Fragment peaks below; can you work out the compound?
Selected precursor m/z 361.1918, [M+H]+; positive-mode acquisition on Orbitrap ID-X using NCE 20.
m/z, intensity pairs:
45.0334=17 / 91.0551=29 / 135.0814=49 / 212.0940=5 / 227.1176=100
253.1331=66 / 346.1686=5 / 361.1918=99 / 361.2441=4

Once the [M+H]+ adduct is accounted for, M = 361.1918 - 1.0073 = 360.1845 Da.
Of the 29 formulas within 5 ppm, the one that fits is C20H25FN2O3 (-1.1 ppm, RDBE 9).
Diagnostic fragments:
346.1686 C19H23FN2O3+, loss of a methyl radical (CH3)
253.1331 C16H17N2O+, loss of C4H9FO2
227.1176 C14H15N2O+, loss of C6H11FO2
212.0940 C13H12N2O+, loss of C7H14FO2
135.0814 C6H12FO2+, loss of C14H14N2O
91.0551 C4H8FO+, loss of C16H18N2O2
45.0334 C2H5O+, loss of C18H21FN2O2
Possible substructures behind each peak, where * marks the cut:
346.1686 *Nc1ccc(C=Cc2ccc(OCCOCCOCCF)nc2)cc1
253.1331 *CCOc1ccc(C=Cc2ccc(NC)cc2)cn1
227.1176 *Oc1ccc(C=Cc2ccc(NC)cc2)cn1
212.0940 *Nc1ccc(C=Cc2ccc(O*)nc2)cc1
Which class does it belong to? Benzenoids > Benzene and substituted derivatives > Styrenes
These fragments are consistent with Flobetapir, C20H25FN2O3 (CNc1ccc(C=Cc2ccc(OCCOCCOCCF)nc2)cc1).
Other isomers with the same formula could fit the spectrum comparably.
